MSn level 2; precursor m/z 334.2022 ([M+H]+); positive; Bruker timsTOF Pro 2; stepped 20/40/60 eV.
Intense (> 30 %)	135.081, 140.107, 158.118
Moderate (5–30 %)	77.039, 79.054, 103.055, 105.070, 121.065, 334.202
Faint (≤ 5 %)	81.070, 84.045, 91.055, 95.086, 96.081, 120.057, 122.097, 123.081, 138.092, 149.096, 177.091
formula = C19H27NO4
smiles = COc1cccc(C(C)CC(=O)N2CCCCC2CCC(=O)O)c1
